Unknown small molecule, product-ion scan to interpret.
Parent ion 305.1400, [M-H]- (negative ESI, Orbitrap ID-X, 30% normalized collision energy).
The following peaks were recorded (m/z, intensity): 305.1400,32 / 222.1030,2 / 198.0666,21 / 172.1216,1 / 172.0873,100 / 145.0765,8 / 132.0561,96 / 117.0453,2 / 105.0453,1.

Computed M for [M-H]-: 305.1400 + 1.0073 = 306.1473
14 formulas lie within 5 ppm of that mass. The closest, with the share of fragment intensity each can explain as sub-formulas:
C8H16F2N10O -1.3 ppm, 99%
C13H18F4N4 +1.7 ppm, 47%
C11H15FN10 +2.5 ppm, 91%
C18H18N4O -2.6 ppm, 100%
C12H23ClF4N2 -4.3 ppm, 43%
Top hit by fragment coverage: C18H18N4O [-2.6 ppm, RDBE 12]
Proposed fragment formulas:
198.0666 C11H8N3O-, loss of C7H9N
172.0873 C10H10N3-, loss of C8H7NO
145.0765 C9H9N2-, loss of C9H8N2O
132.0561 C7H6N3-, loss of C11H11NO
Assign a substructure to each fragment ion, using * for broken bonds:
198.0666 *C(=O)CCC(*)Nc1cc(C)c(C#N)cn1
172.0873 *CCC(*)Nc1cc(C)c(C#N)cn1
132.0561 *Nc1cc(C)c(C#N)cn1
This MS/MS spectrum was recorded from Cc1cc(NC2CCC(=O)NC2c2ccccc2)ncc1C#N, which has the formula C18H18N4O.
Be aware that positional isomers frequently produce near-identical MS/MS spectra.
